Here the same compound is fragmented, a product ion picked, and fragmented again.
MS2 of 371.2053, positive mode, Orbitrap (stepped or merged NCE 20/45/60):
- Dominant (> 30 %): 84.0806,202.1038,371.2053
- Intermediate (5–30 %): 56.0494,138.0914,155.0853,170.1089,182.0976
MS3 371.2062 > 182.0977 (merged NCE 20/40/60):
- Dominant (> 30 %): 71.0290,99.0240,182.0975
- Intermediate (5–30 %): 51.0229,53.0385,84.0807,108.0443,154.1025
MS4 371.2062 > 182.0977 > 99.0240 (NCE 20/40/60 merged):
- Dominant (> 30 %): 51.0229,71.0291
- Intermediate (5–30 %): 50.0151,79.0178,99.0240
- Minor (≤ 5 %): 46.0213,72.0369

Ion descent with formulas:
C18H26F3N4O+ -(C8H13F2N3)-> C10H13FNO+ -(C5H9N)-> C5H4FO+
Adduct	[M+H]+
Formula	C18H25F3N4O
Smiles	CC(C)c1ncnc(N(C)C2CCCN(C(=O)C3CC(F)(F)C3)C2)c1F
